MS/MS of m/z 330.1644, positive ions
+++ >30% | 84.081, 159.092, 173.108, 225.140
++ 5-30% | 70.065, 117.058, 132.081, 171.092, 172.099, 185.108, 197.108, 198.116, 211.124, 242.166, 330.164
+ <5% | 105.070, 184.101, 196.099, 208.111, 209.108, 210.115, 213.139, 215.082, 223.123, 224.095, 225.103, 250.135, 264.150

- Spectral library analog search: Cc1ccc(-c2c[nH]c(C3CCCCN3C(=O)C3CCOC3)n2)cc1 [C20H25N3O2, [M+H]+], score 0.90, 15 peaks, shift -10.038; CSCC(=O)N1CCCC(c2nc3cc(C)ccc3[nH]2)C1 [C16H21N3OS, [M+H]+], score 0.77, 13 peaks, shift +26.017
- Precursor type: [M+H]+
- Formula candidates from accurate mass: C13H18F3N7 (-1.4 ppm), C9H24ClN7O4 (-2.1 ppm), C18H23N3OS (+2.9 ppm), C13H29FNO3PS (-5.6 ppm), C15H19N7O2 (-8.8 ppm); 40 CHNOPSFCl formulas within 10 ppm
- Anyone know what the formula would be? C18H23N3OS
- From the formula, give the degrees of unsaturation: 9
- What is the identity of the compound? 1-{2-[4-(4-methylphenyl)-1H-imidazol-2-yl]piperidin-1-yl}-2-(methylsulfanyl)ethan-1-one
- What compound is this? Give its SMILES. CSCC(=O)N1CCCCC1c1nc(-c2ccc(C)cc2)c[nH]1
- Instrument: Bruker timsTOF Pro 2
- Energy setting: 40 eV
- CCS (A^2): 181.4
